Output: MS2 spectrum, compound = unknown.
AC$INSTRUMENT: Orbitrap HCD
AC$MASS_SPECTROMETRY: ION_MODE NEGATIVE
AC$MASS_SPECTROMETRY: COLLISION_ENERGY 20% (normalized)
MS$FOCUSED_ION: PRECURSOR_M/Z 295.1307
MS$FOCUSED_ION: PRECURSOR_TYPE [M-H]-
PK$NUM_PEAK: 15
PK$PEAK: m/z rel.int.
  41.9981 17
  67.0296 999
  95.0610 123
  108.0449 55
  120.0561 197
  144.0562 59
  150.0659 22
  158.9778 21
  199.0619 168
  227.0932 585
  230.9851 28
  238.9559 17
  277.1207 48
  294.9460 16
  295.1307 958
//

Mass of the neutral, [M-H]- basis: 295.1307 + 1.0073 = 296.1380 Da
16 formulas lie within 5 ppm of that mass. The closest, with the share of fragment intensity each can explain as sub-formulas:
C15H24N2S2 -0.4 ppm, 80%
C11H21FN2O6 -1.3 ppm, 83%
C15H16N6O -2.0 ppm, 97%
C7H18ClFN10 -2.9 ppm, 84%
C12H25FN2OS2 -4.2 ppm, 83%
m/z 277.1207 fits C15H13N6- from C15H16N6O but has no sub-formula in C7H18ClFN10.
C15H16N6O (-2.0 ppm, RDBE 11) gives the best fit to the product ions.
Candidate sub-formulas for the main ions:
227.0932 C12H11N4O-, loss of C3H4N2
199.0619 C10H7N4O-, loss of C5H8N2
120.0561 C6H6N3-, loss of C9H9N3O
95.0610 C5H7N2-, loss of C10H8N4O
67.0296 C3H3N2-, loss of C12H12N4O
Cleavage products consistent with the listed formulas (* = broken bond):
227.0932 *c1ncccc1CNC(=O)c1cc(CC)[nH]n1
199.0619 *C(=O)NCc1cccnc1-n1ccnc1
95.0610 *c1cc(CC)[nH]n1
67.0296 *n1ccnc1
Candidate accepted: CCc1cc(C(=O)NCc2cccnc2-n2ccnc2)n[nH]1, C15H16N6O.
